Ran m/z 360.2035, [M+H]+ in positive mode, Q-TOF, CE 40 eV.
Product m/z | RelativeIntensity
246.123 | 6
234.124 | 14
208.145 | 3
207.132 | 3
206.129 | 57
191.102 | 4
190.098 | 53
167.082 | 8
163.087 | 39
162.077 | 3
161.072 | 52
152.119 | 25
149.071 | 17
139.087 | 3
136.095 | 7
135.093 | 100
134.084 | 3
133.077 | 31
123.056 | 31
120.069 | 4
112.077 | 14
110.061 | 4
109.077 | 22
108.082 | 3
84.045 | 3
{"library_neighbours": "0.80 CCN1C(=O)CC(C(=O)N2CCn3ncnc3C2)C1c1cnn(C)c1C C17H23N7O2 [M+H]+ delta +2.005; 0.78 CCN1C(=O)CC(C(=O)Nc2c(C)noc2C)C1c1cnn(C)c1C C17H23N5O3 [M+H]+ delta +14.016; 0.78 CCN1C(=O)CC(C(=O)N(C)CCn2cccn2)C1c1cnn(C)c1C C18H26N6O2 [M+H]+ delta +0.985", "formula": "C18H25N5O3", "groups": "amide; lactam; pyrazole", "smiles": "CCc1onc(C)c1NC(=O)C1CC(=O)N(CC)C1c1cnn(C)c1C"}
